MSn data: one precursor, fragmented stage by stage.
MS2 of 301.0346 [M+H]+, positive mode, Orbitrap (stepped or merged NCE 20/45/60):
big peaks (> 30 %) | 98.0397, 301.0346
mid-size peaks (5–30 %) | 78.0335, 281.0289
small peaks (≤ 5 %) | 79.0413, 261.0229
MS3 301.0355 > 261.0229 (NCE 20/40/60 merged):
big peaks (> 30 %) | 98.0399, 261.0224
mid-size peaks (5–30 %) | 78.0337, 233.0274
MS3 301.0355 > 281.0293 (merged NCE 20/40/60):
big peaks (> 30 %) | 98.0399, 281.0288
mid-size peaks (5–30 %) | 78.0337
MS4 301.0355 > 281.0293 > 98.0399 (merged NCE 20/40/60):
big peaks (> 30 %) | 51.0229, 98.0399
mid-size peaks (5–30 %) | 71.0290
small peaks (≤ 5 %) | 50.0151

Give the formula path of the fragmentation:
C13H9ClF3N2O+ -(F2H2)-> C13H7ClFN2O+
C13H9ClF3N2O+ -(FH)-> C13H8ClF2N2O+
Q: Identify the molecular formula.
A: C13H8ClF3N2O
Q: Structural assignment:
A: O=C(Nc1cc(Cl)ccc1C(F)(F)F)c1ccncc1
